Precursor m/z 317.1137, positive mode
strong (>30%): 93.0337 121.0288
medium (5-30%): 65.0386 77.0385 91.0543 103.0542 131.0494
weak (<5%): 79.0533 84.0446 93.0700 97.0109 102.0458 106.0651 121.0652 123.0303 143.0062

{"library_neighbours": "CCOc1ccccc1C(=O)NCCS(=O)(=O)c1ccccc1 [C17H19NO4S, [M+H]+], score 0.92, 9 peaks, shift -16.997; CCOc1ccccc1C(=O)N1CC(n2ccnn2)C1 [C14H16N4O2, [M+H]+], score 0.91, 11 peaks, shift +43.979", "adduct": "[M+H]+", "formula": "C16H16N2O5", "fragments": "131.0494 C9H7O+; 121.0288 C7H5O2+; 103.0542 C8H7+; 93.0337 C6H5O+; 77.0385 C6H5+", "diagnostic_ions": "77.0385 = phenyl", "groups": "ester; amide; methoxy; benzene ring; pyridine", "smiles": "CCOc1ccccc1C(=O)Nc1cc(C(=O)OC)c[nH]c1=O", "instrument": "Bruker timsTOF Pro 2", "collision_energy": "60 eV", "ccs": "169.7"}
